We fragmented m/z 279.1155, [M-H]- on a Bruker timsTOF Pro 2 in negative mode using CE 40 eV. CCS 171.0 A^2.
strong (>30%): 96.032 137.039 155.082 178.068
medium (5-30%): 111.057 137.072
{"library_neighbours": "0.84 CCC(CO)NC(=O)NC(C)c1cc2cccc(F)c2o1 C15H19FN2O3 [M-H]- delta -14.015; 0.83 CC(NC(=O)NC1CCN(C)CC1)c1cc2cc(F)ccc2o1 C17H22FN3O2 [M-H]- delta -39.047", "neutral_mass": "280.1223", "candidate_formulas": "C16H21ClO2 (-0.8 ppm), C14H17FN2O3 (+1.6 ppm), C12H22FO4P (-4.3 ppm), C7H14F2N8O2 (+7.1 ppm), C7H20N8S2 (-8.8 ppm); 24 CHNOPSFCl formulas within 10 ppm", "formula": "C14H17FN2O3", "smiles": "N(C(=O)NCC(C)O)C(C)c1cc2cccc(F)c2o1"}
